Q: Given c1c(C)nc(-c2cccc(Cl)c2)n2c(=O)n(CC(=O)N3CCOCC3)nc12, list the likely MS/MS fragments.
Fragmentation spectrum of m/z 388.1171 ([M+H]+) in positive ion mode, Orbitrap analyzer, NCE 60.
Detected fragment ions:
+++ over 30% at m/z 141.0658; 203.0370; 246.0427.
++ 5 to 30% at m/z 70.0286 [C3H4NO+]; 138.0105; 162.0104; 232.0634; 245.0349.
